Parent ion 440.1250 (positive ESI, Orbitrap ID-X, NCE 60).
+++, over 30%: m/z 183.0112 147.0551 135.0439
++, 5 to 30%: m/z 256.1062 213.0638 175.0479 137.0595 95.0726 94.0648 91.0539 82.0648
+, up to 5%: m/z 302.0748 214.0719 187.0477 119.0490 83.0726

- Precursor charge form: [M+H]+
- How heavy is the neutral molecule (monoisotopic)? 439.1177
- Top-ranked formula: C20H20F3N3O3S
- Name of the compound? 2-[1-(2,3-dihydro-1-benzofuran-5-sulfonyl)-octahydropyrrolo[2,3-c]pyrrol-5-yl]-5-(trifluoromethyl)pyridine
- Proposed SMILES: O=S(=O)(c1ccc2c(c1)CCO2)N1CCC2CN(c3ccc(C(F)(F)F)cn3)CC21
